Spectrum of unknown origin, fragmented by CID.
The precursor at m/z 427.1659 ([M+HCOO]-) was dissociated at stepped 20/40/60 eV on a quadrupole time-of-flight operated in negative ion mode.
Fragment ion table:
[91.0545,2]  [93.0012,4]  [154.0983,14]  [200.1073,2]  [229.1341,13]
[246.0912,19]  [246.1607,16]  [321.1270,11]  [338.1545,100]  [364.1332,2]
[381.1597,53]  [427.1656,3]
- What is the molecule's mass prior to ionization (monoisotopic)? 382.1675
- Write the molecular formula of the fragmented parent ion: C18H27N4O6S-
- Assigned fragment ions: 381.1597 C17H25N4O4S-, 338.1545 C16H24N3O3S-, 321.1270 C16H21N2O3S-, 246.1607 C14H20N3O-, 246.0912 C9H16N3O3S-, 154.0983 C7H12N3O-, 93.0012 C2H5O2S-
- The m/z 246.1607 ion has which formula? C14H20N3O-
- Detected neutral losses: CH2O2 (formic acid from the adduct) to 381.1597
- Provide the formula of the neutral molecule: C17H26N4O4S
- Sum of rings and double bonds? 7
- Contained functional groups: amide; sulfonamide; urea; benzene ring; piperidine
- Tentative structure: CCS(=O)(=O)N1CCC(NC(=O)C(Cc2ccccc2)NC(N)=O)CC1
